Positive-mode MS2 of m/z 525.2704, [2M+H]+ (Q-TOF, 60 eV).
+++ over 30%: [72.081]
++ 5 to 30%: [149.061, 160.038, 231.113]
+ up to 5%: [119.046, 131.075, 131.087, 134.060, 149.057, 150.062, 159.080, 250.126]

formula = C14H18N2O3
smiles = COC(=O)c1cccc(CNC(=O)NC2CC2C)c1
